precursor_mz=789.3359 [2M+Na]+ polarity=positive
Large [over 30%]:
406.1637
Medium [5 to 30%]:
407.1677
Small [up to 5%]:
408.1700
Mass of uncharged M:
383.1733
MolecularFormula:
C22H25NO5
MS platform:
Bruker timsTOF Pro 2
Which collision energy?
40 eV
Collision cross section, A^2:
259.8
